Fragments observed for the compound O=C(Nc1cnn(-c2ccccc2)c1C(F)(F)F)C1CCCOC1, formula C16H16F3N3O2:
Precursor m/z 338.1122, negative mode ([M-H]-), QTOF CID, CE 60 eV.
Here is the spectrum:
Peak m/z | 187.032 | 139.031 | 187.038 | 159.038 | 146.038 | 117.045 | 141.046 | 66.000 | 119.050
RA | 100 | 33 | 21 | 10 | 6 | 3 | 3 | 3 | 2
Ion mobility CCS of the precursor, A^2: 177.2
